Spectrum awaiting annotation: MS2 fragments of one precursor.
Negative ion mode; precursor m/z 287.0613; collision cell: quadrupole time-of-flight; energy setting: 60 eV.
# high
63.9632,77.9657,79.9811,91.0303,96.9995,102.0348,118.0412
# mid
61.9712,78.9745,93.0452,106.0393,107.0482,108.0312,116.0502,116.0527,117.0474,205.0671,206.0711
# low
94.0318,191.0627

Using [M-H]-, the arithmetic 287.0613 + 1.0073 gives 288.0686 Da for M.
Within 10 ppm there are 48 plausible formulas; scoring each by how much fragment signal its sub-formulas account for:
C13H12N4O2S +1.7 ppm, 99%
C10H13FN4O3S -2.3 ppm, 99%
C11H17N2O3PS -4.1 ppm, 98%
Fragment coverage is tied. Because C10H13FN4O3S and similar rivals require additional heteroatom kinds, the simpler C13H12N4O2S is chosen (+1.7 ppm; RDBE 10).
So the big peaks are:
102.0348 C7H4N-, loss of C6H7N3O2S
91.0303 C5H3N2-, loss of C8H8N2O2S
79.9811 H2NO2S-, loss of C13H9N3
77.9657 NO2S-, loss of C13H11N3
63.9632 O2S-, loss of C13H11N4
Annotation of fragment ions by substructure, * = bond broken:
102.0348 *c1ccc(C#N)cc1
91.0303 *Nc1ncccc1*
79.9811 *S(N)(=O)=O
77.9657 *S(N)(=O)=O
With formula C13H12N4O2S, the structure that explains the spectrum is N#Cc1ccc(CNc2ncccc2S(N)(=O)=O)cc1.
